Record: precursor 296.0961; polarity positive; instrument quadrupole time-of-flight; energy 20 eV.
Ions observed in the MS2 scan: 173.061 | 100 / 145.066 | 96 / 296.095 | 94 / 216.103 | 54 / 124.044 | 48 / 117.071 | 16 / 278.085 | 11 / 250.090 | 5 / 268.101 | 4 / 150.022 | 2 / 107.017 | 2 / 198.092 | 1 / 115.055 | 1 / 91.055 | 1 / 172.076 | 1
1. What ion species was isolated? [M+H]+
2. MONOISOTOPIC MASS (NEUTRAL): 295.0878
3. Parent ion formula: C14H18NO4S+
4. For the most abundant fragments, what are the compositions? 278.085 C14H16NO3S+, 268.101 C13H18NO3S+, 250.090 C13H16NO2S+, 216.103 C13H14NO2+, 173.061 C11H9O2+, 145.066 C10H9O+, 124.044 C3H10NO2S+, 117.071 C9H9+
5. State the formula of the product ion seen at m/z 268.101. C13H18NO3S+
6. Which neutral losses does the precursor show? H2O (water) to 278.085, CO (carbon monoxide) to 268.101
7. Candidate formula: C14H17NO4S
8. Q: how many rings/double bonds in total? 7
9. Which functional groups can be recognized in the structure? imide; sulfone; benzene ring
10. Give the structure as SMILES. CS(=O)(=O)CCN1C(=O)CC(Cc2ccccc2)C1=O
